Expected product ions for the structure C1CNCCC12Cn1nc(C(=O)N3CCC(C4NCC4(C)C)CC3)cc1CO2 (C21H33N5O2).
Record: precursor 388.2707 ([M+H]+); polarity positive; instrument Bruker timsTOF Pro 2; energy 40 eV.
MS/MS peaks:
96.0821(2), 152.1441(10), 220.1086(100), 359.2453(25), 388.2730(4)
